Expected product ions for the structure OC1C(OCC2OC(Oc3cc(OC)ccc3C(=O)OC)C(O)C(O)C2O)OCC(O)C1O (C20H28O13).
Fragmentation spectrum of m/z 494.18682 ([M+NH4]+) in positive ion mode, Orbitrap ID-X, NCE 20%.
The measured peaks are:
strong (>30%): 183.06545
medium (5-30%): 73.02816 85.02813 97.02823 115.03886 127.03883 133.04952 145.04962
weak (<5%): 151.03914 163.06032 223.06082 241.07123 259.08194 295.10367
